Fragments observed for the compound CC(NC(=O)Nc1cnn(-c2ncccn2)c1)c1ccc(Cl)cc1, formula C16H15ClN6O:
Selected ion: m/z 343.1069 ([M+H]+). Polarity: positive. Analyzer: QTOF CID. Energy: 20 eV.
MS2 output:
# +++ (above 30% of base peak)
139.031 [C8H8Cl+], 188.057 [C8H6N5O+], 205.084 [C8H9N6O+], 343.108 [C16H16ClN6O+]
# + (below 5%)
162.079
Collision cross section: 183.1
